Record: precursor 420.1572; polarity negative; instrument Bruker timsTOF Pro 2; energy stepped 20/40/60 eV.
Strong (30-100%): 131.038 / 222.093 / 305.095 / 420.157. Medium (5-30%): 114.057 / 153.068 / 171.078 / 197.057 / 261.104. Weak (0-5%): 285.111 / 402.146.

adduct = [M-H]-
neutral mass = 421.1638
precursor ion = C23H22N3O5-
fragments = 305.095 C18H13N2O3-, 222.093 C15H12NO-, 131.038 C8H5NO-
formula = C23H23N3O5
rdbe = 14
groups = carboxylic acid, amide, lactam, benzene ring, pyrrolidine
smiles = O=C(O)C1CCCN1C(=O)CNC(=O)C1c2ccccc2C(=O)N1Cc1ccccc1
